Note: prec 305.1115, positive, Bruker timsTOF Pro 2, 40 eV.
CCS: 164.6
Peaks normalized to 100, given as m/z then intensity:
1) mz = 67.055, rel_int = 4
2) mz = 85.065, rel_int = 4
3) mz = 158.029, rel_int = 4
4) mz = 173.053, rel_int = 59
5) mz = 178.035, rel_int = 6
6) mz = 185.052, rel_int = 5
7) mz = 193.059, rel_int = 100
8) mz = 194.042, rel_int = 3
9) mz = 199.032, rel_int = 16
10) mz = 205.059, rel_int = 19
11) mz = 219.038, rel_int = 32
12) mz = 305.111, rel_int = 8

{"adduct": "[M+H]+", "formula": "C13H15F3N2O3", "smiles": "COc1cc(C(F)(F)F)ncc1NC(=O)C1CCCOC1", "name": "N-[4-methoxy-6-(trifluoromethyl)pyridin-3-yl]oxane-3-carboxamide"}
